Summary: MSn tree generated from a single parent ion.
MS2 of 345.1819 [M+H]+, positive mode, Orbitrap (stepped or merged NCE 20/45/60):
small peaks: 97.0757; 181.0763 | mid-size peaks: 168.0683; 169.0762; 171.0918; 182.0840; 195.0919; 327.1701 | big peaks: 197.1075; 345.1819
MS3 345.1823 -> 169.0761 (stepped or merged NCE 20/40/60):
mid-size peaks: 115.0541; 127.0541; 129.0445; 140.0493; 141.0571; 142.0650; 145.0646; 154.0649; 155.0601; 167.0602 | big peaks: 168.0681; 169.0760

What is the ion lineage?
C20H21N6+ -(C9H12N4)-> C11H9N2+
{"formula": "C20H20N6", "smiles": "Cn1c(N2CCC(c3ccc4cccnc4n3)CC2)nc2cccnc21"}
